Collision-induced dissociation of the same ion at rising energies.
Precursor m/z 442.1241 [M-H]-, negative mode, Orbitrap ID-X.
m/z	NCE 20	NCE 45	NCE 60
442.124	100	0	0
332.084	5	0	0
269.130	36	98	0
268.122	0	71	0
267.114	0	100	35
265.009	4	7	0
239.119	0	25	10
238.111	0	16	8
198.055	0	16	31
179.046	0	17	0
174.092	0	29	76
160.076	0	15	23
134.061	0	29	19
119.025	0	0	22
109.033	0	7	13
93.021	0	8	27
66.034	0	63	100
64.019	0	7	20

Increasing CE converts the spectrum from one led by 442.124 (C22H21FN3O4S-) to one led by 66.034 (C4H4N-).
{"fragments": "269.130 C16H17N2O2-; 268.122 C16H16N2O2-; 267.114 C16H15N2O2-; 239.119 C15H15N2O-; 174.092 C11H12NO-; 160.076 C10H10NO-; 134.061 C8H8NO-; 93.021 C5H3NO-", "formula": "C22H22FN3O4S", "smiles": "COc1ccc(CN(C(=O)c2cc(S(=O)(=O)Nc3ccccc3F)c[nH]2)C2CC2)cc1"}
